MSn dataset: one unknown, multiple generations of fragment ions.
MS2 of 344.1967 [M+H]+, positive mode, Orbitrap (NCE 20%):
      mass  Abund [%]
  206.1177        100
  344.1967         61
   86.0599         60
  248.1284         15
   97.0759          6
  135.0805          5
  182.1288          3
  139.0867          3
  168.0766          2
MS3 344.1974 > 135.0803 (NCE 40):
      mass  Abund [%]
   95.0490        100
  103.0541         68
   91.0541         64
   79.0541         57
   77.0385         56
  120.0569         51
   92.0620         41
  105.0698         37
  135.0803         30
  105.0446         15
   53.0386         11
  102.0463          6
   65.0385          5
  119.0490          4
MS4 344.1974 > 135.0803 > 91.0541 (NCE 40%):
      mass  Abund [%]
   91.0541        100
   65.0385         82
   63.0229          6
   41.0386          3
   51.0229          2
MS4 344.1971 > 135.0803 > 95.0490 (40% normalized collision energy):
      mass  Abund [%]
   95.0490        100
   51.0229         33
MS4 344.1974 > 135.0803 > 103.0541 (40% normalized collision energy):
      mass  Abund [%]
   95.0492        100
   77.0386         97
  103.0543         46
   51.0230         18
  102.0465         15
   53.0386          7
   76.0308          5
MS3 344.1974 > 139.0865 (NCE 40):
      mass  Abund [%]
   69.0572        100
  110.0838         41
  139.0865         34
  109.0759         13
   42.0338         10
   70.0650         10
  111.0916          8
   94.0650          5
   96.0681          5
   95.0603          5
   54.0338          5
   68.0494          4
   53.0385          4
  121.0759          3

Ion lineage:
C19H26N3O3+ -(C10H15N3O2)-> C9H11O+ -(C2H4O)-> C7H7+
C19H26N3O3+ -(C10H15N3O2)-> C9H11O+ -(C3H4)-> C6H7O+
C19H26N3O3+ -(C10H15N3O2)-> C9H11O+ -(CH4O)-> C8H7+
C19H26N3O3+ -(C12H15NO2)-> C7H11N2O+
formula	C19H25N3O3
smiles	COc1cc(CC(=O)N2CCOCC2c2c(C)n[nH]c2C)ccc1C
name	1-[3-(3,5-dimethyl-1H-pyrazol-4-yl)morpholin-4-yl]-2-(3-methoxy-4-methylphenyl)ethan-1-one
